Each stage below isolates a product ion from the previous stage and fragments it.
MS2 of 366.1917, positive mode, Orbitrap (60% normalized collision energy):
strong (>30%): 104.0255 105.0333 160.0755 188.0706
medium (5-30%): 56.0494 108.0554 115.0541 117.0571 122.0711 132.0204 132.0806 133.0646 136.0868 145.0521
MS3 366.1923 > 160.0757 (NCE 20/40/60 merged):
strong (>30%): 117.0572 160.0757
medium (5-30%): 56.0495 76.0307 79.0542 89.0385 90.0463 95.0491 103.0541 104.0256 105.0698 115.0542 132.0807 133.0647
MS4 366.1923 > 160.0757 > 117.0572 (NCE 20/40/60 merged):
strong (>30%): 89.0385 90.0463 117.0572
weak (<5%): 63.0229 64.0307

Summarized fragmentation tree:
C20H24N5O2+ -(C10H14N4O)-> C10H10NO+ -(C2H3O)-> C8H7N+
PRECURSOR_TYPE:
[M+H]+
Write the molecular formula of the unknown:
C20H23N5O2
Proper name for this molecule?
N-cyclopropyl-4-[4-(pyridazin-3-yl)-1,4-diazepane-1-carbonyl]benzamide
Compound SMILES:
c1ccc(N2CCCN(C(=O)c3ccc(C(=O)NC4CC4)cc3)CC2)nn1
